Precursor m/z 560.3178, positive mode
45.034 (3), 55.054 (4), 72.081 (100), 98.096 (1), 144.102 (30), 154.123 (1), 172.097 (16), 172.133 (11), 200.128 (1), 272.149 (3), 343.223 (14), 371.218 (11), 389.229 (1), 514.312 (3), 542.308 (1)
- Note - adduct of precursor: [M+H]+
- Molecular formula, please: C26H45N3O10
- Please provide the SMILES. CC(O)C(=O)NC(C(=O)OC(C(=O)NC(C(=O)OC(C)C(=O)NC(C(=O)O)C(C)C)C(C)C)C(C)C)C(C)C
- Instrument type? Orbitrap ID-X, MSn scans merged into one pseudo-MS2
- Which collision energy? NCE 15/20/40/60 merged
